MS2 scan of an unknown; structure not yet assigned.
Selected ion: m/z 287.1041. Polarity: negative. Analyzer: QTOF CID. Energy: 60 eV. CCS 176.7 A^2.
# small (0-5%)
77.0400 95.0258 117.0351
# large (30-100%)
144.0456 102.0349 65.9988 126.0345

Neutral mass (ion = [M-H]-): 287.1041 + 1.0073 = 288.1114 Da.
Of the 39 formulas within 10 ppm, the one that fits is C15H16N2O4 (+1.3 ppm, RDBE 9).
Can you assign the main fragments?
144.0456 C9H6NO-, loss of C6H9NO3
126.0345 C9H4N-, loss of C6H11NO4
77.0400 C6H5-, loss of C9H10N2O4
65.9988 C3NO-, loss of C12H15NO3
The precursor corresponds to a C15H16N2O4 species with structure CC(C)C(NC(=O)c1cc(-c2ccccc2)on1)C(=O)O.
Record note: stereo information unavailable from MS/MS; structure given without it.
